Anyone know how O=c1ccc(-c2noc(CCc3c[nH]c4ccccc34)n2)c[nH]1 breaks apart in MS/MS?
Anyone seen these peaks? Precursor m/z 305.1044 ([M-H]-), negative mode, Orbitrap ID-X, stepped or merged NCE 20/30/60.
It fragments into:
mass_to_charge: [119.0247,133.0277,134.0356,142.0658,162.0302,305.1033]
h: [51,20,100,36,17,12]
annotation: [null,"C6H3N3O-","C6H4N3O-","C10H8N-","C7H4N3O2-","C17H13N4O2-"]
